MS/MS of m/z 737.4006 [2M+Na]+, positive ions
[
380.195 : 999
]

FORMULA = C20H27N3O3
INSTRUMENT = Bruker timsTOF Pro 2
COLLISION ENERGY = 40 eV
CCS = 278.6
